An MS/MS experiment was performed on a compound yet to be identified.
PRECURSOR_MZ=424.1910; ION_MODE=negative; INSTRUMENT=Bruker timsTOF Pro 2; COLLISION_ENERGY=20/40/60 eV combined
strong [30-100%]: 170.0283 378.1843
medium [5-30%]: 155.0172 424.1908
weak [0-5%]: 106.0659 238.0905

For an [M+HCOO]- ion, the uncharged species has mass 424.1910 - 44.9982 = 379.1928 Da.
Of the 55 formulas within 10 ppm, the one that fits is C19H29N3O3S (-0.4 ppm, RDBE 7).
Going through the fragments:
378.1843 C19H28N3O3S-, loss of formic acid from the adduct (CH2O2)
170.0283 C7H8NO2S-, loss of C13H22N2O3
155.0172 C7H7O2S-, loss of C13H23N3O3
Fragment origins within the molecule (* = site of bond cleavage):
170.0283 *N(*)S(=O)(=O)c1ccc(C)cc1
155.0172 *S(=O)(=O)c1ccc(C)cc1
Formula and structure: C19H29N3O3S; Cc1ccc(S(=O)(=O)N2CCC(C(=O)NC3CCNC3(C)C)CC2)cc1
A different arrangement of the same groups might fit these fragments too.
